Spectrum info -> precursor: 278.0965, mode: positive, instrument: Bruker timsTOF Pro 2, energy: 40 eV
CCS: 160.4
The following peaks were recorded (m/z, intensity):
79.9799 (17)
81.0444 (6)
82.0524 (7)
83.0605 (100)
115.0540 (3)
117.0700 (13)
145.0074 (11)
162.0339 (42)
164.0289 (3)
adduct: [M+H]+
candidate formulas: C8H10F3N7O (-2.4 ppm), C13H15N3O2S (+2.6 ppm), C11H17FNO4P (+4.7 ppm), C10H19ClF3NS (+4.8 ppm); 31 CHNOPSFCl formulas within 10 ppm
formula: C13H15N3O2S
fragments: 145.0074 C4H5N2O2S+; 117.0700 C9H9+; 83.0605 C4H7N2+; 82.0524 C4H6N2+; 79.9799 H2NO2S+
smiles: Cn1cc(S(=O)(=O)NC2CCc3ccccc32)cn1
